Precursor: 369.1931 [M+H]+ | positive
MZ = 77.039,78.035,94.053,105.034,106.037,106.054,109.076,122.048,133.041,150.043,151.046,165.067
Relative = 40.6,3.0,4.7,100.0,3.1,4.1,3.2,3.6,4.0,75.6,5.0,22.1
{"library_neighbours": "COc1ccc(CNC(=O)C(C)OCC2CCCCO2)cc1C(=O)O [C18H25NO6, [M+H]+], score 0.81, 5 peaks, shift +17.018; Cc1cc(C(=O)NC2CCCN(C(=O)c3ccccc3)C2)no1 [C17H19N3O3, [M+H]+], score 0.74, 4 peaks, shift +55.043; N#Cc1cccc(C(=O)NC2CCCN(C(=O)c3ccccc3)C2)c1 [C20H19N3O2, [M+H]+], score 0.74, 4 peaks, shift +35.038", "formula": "C20H24N4O3", "diagnostic_ions": "105.034 = benzoyl, 77.039 = phenyl", "smiles": "COc1ncc(C)cc1NC(=O)N1CCC(NC(=O)c2ccccc2)CC1", "instrument": "Bruker timsTOF Pro 2", "collision_energy": "60 eV", "ccs": "190.6"}
